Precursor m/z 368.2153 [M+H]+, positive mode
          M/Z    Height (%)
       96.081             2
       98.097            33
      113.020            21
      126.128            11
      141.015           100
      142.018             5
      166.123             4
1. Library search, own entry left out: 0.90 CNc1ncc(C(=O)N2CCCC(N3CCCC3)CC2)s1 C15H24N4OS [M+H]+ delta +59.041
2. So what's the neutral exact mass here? 367.2071
3. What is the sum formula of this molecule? C19H27F2N3O2
4. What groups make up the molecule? amide; tertiary amine; benzene ring; piperidine; aryl fluoride
5. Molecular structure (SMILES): CN(C)CC1CCN(C(=O)CCCNC(=O)c2ccc(F)cc2F)CC1
6. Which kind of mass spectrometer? Bruker timsTOF Pro 2
7. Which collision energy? 60 eV
8. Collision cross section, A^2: 178.1
